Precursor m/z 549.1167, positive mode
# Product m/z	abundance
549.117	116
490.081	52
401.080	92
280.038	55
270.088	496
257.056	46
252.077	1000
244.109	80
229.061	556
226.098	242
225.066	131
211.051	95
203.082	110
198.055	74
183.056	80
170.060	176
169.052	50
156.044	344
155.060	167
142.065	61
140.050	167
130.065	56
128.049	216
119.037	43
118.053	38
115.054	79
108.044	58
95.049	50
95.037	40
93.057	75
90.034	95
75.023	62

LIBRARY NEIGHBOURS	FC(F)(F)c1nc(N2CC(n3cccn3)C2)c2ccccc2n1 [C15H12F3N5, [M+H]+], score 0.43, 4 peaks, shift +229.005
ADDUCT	[M+H]+
NEUTRAL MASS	548.1095
FORMULA	C23H16F8N4O3
FRAGMENTS	270.088 C14H12N3O3+; 226.098 C13H12N3O+; 170.060 C11H8NO+; 155.060 C10H7N2+; 140.050 C10H6N+
GROUPS	amide; urea; benzene ring; pyridine; trifluoromethyl; aryl fluoride
SMILES	CNC(=O)c1cc(Oc2ccc(NC(=O)Nc3cc(C(F)(C(F)(F)F)C(F)(F)F)ccc3F)cc2)ccn1
NAME	APS6-45
INSTRUMENT	Orbitrap ID-X, MSn scans merged into one pseudo-MS2
COLLISION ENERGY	NCE 20/40/45/60 merged
